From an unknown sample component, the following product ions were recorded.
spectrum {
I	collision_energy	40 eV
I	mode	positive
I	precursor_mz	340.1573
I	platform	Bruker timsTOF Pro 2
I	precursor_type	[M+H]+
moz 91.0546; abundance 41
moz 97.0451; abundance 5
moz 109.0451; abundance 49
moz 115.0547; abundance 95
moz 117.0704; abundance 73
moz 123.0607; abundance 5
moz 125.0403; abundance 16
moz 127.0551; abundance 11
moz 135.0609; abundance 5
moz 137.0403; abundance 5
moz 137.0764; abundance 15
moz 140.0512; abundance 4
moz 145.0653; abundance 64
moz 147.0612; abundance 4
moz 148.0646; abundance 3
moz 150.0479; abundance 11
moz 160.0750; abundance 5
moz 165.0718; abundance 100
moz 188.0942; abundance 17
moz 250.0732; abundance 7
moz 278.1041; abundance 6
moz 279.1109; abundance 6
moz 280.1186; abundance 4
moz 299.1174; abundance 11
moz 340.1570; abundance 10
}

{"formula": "C18H18FN5O", "smiles": "Fc1c(CNc2ncnc3c2ncn3C2CC2)cccc1OC1CC1"}
